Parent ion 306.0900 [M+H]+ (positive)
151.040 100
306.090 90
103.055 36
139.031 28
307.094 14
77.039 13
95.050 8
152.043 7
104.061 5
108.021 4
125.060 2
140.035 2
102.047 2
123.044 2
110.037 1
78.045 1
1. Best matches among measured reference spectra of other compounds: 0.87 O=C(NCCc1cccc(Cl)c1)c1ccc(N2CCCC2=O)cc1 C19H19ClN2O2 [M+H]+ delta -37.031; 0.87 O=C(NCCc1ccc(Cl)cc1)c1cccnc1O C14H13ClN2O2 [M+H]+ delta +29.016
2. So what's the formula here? C16H16ClNO3
3. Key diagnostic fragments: 77.039 = phenyl
4. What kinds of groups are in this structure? amide; phenol; methoxy; benzene ring; aryl chloride
5. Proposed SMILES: O=C(NCCc1ccc(Cl)cc1)c1ccc(OC)cc1O
6. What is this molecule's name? N-[2-(4-chlorophenyl)ethyl]-2-hydroxy-4-methoxybenzamide
7. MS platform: Bruker timsTOF Pro 2
8. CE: stepped 20/40/60 eV
9. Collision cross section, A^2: 168.5
